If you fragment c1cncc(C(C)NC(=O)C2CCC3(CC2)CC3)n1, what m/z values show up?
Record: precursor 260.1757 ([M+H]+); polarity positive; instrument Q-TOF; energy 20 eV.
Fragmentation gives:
mz,rel. int. (%)
260.1768,100
242.1653,4
154.1235,2
137.0967,7
124.0878,88
109.1020,89
107.0613,29
Collision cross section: 162.8
